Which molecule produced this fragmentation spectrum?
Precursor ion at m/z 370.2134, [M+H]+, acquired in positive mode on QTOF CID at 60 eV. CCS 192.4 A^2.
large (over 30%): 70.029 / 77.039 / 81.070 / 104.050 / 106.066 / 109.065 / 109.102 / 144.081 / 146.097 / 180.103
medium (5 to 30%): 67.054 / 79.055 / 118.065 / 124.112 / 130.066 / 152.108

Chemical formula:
C21H27N3O3
Identify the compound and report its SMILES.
CC(C(=O)NC1CCN(c2ccccc2)C1)N1C(=O)C2CCCCC2C1=O
